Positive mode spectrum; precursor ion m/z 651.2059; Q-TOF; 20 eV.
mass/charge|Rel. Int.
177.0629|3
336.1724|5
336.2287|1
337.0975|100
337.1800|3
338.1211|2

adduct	[2M+Na]+
formula	C14H16F2N2O4
precursor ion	C28H32F4N4NaO8+
